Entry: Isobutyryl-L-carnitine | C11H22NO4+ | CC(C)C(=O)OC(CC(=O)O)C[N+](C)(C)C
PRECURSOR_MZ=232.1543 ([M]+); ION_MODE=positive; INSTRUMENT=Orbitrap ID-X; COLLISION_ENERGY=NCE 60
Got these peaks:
faint [<5%]:
43.0542 [C3H7+] 41.0385 [C3H5+]
moderate [5-30%]:
57.0334 [C3H5O+] 60.0806 [C3H10N+]
intense [>30%]:
85.0282 [C4H5O2+]
